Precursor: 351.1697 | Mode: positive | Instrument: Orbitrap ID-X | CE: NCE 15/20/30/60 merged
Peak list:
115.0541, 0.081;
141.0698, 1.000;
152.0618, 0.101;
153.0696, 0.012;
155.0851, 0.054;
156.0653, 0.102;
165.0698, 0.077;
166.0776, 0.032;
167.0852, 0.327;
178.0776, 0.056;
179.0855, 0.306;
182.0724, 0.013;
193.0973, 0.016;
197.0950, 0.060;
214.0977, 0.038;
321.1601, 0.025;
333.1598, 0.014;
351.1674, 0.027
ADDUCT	[M+H]+
FORMULA	C21H22N2O3
GROUPS	amide; benzene ring
SMILES	CC(C)c1cc(C(=O)N2CC(OCc3cccc4ccccc34)C2)no1
